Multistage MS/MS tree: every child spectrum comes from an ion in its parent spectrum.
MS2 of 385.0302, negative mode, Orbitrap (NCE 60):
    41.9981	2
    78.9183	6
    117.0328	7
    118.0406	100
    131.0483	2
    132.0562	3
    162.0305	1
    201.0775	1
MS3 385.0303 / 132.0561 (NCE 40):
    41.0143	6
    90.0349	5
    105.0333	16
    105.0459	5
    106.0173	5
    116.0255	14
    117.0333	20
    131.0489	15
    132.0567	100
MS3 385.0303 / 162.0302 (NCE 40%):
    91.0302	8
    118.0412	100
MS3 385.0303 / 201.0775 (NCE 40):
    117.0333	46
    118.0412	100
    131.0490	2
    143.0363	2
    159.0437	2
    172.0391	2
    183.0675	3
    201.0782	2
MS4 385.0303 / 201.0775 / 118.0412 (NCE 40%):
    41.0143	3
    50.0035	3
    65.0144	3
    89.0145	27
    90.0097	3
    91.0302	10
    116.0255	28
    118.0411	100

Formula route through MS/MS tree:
C17H14BrN4O2-, minus C7H5BrO gives C10H9N4O-, minus C4H5NO gives C6H4N3-
- What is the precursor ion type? [M-H]-
- Write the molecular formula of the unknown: C17H15BrN4O2
- Annotation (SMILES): O=C(c1ccc2[nH]cnc2n1)N1CCOC(c2ccc(Br)cc2)C1
